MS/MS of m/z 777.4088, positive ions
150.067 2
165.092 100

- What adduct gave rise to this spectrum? [2M+H]+
- Formula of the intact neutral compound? C21H28N2O5
- Top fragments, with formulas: 165.092 C10H13O2+
- Best-matching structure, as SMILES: COc1ccc(C(C)NC(=O)NC(C)c2ccc(OC)c(OC)c2)cc1OC
- Instrument: Bruker timsTOF Pro 2
- CE: 60 eV
- CCS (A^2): 278.5
